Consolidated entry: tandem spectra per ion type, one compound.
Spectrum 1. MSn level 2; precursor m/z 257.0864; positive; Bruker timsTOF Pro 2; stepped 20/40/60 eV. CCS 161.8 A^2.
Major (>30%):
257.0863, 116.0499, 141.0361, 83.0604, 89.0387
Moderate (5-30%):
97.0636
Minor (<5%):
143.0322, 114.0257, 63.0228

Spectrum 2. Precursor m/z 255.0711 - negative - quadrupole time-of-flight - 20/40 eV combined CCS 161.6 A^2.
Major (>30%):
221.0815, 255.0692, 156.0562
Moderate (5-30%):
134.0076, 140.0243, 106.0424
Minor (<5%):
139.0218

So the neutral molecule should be 256.0791 from 257.0864 as [M+H]+, 256.0784 from 255.0711 as [M-H]-.
Provide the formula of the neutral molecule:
C13H12N4S
Peak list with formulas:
from the [M+H]+ precursor, 141.0361 C5H7N3S+, 116.0499 C8H6N+, 89.0387 C7H5+
Proposed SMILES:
Cc1cc(N)nc(SCc2cccc(C#N)c2)n1
Name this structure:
3-{[(4-amino-6-methylpyrimidin-2-yl)sulfanyl]methyl}benzonitrile
